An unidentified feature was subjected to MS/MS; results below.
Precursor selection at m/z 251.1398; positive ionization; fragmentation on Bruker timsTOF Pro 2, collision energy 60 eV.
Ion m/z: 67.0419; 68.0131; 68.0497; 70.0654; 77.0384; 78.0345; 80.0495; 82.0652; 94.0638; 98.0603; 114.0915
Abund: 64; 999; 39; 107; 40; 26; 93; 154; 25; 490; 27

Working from [M+H]+: M = 251.1398 - 1.0073 = 250.1325 Da.
9 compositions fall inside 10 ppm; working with C13H18N2O3 (+3.1 ppm; RDBE 6).
The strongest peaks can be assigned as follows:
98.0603 C5H8NO+, loss of C8H11NO2
82.0652 C5H8N+, loss of C8H11NO3
80.0495 C5H6N+, loss of C8H13NO3
77.0384 C6H5+, loss of C7H14N2O3; phenyl
70.0654 C4H8N+, loss of C9H11NO3
68.0497 C4H6N+, loss of C9H13NO3
68.0131 C3H2NO+, loss of C10H17NO2
67.0419 C4H5N+, loss of C9H14NO3
The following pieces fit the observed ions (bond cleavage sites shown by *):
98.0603 *C(=O)CN(C)CC
70.0654 *CN(C)CC
68.0131 *C(=O)CN(*)C
These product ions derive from N(C)(CC)CC(=O)Nc1ccc2c(c1)OCCO2, molecular formula C13H18N2O3.
